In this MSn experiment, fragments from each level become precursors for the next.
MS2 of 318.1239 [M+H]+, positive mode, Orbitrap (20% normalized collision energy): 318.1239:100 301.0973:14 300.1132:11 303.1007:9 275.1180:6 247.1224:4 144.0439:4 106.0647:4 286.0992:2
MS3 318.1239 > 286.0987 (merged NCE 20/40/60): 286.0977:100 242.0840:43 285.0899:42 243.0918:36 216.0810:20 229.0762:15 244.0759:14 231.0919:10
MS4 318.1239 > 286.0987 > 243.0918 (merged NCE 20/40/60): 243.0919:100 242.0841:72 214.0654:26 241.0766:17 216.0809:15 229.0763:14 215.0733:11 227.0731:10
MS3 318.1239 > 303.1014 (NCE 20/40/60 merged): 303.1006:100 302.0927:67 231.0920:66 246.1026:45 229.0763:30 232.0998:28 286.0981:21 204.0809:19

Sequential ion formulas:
C19H16N3O2+ -(CH4O)-> C18H12N3O+ -(CHNO)-> C17H11N2+
C19H16N3O2+ -(CH3)-> C18H13N3O2+
Formula: C19H15N3O2
Class: Indoles and derivatives / N-alkylindoles
Smiles: Cn1cc(C2=C(c3cccc(N)c3)C(=O)NC2=O)c2ccccc21
Name: CP21R7
